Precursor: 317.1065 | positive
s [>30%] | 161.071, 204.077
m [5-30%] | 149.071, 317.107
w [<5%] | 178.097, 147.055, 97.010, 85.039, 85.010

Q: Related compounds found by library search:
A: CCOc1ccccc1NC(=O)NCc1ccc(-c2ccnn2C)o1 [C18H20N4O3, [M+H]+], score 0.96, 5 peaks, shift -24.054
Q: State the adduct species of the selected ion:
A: [M+H]+
Q: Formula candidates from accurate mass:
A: C11H21FO7S (+0.1 ppm), C15H16N4O2S (-0.5 ppm), C10H16F4N4OS (+3.6 ppm); 29 CHNOPSFCl formulas within 5 ppm
Q: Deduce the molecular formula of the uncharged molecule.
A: C15H16N4O2S
Q: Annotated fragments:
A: 204.077 C10H10N3O2+; 161.071 C9H9N2O+; 149.071 C8H9N2O+
Q: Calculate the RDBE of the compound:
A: 10
Q: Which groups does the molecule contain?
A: urea, furan, thiophene, pyrazole
Q: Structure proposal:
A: Cn1nccc1-c1ccc(CNC(=O)NCc2cccs2)o1
Q: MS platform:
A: Orbitrap ID-X
Q: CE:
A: NCE 30%
